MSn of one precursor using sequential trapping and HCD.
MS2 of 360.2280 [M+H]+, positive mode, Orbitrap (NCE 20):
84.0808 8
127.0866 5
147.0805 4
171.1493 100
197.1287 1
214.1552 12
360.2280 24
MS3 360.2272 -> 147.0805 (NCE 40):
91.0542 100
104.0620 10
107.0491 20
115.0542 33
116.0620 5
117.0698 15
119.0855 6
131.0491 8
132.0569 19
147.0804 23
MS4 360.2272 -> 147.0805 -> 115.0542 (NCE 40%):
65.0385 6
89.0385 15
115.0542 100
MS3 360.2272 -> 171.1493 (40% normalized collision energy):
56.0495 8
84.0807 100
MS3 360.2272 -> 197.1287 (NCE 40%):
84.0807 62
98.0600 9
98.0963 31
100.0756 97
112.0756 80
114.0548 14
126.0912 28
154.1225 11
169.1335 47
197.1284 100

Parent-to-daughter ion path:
C20H30N3O3+ -(C10H19N3O2)-> C10H11O+ -(CH4O)-> C9H7+
C20H30N3O3+ -(C11H11NO2)-> C9H19N2O+
C20H30N3O3+ -(C10H13NO)-> C10H17N2O2+
Suggest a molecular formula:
C20H29N3O3
In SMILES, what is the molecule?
COc1cccc2c1CCC2NC(=O)N1CCCC1CN1CCOCC1
